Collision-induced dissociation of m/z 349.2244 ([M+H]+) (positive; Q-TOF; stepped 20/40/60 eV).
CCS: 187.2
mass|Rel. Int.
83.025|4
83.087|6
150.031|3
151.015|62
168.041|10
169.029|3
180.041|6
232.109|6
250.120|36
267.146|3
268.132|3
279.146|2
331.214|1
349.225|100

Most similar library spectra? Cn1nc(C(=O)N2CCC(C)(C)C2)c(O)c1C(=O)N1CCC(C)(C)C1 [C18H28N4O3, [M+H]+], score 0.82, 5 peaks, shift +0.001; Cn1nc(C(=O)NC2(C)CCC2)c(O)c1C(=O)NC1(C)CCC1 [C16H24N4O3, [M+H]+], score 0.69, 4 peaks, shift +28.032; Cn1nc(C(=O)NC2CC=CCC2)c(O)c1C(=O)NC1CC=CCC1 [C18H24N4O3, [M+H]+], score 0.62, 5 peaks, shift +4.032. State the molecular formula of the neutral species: C18H28N4O3. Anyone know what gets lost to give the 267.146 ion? C6H10. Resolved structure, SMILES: Cn1nc(C(=O)N2CCCC2(C)C)c(O)c1C(=O)N1CCCC1(C)C.
